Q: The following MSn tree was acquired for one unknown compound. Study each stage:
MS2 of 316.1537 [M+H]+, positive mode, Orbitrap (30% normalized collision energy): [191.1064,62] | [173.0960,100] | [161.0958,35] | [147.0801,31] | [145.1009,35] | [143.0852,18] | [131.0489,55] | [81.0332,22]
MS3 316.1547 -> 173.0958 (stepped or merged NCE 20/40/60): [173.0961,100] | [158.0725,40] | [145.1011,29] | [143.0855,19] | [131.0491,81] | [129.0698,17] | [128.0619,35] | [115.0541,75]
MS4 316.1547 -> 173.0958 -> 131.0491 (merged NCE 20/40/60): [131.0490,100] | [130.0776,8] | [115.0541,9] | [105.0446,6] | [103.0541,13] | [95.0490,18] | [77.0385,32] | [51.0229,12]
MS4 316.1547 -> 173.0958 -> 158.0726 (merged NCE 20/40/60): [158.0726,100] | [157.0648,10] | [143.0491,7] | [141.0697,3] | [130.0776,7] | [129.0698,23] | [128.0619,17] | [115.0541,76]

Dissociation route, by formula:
C18H22NO4+ -(C6H9NO3)-> C12H13O+ -(C3H6)-> C9H7O+
C18H22NO4+ -(C6H9NO3)-> C12H13O+ -(CH3)-> C11H10O+
Which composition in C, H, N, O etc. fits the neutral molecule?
C18H21NO4
Compound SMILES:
COc1ccccc1C1(C(=O)NCc2ccco2)CCOCC1
